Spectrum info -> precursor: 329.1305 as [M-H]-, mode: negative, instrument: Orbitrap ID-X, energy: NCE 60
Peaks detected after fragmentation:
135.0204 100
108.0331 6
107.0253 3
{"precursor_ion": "C18H18FN2O3-", "fragments": "135.0204 C6H3N2O2-, 108.0331 C5H4N2O-, 107.0253 C5H3N2O-", "formula": "C18H19FN2O3", "smiles": "O=C(Nc1ccc(=O)n(Cc2cccc(F)c2)c1)C1CCCOC1"}
